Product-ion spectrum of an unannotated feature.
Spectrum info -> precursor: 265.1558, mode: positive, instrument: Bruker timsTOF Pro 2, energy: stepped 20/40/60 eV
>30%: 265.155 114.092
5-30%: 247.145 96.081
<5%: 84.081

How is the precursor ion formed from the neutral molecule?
[M+H]+
Identify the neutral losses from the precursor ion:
H2O (water) to 247.145
Formula:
C14H20N2O3
Compound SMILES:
COc1cccc(NC(=O)CN2CCCC(O)C2)c1
